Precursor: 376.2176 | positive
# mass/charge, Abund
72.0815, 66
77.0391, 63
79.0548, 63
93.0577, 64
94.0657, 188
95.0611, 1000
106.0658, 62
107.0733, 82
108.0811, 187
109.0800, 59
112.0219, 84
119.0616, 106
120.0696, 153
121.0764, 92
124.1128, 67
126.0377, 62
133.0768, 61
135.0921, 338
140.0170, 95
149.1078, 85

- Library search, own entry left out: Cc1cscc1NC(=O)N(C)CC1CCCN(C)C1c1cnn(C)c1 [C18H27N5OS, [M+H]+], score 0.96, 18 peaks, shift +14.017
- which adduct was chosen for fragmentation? [M+H]+
- Candidate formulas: C14H32F2N3O4P (+1.3 ppm), C11H31ClFN9S (+2.0 ppm), C19H29N5OS (+2.8 ppm), C13H31F2N5O3S (-3.3 ppm); 40 CHNOPSFCl formulas within 10 ppm
- What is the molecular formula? C19H29N5OS
- Sum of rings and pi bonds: 8
- Structure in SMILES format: CCN1CCCC(CN(C)C(=O)Nc2cscc2C)C1c1cnn(C)c1
- Instrument: Bruker timsTOF Pro 2
- CE: 60 eV
- CCS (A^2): 191.6
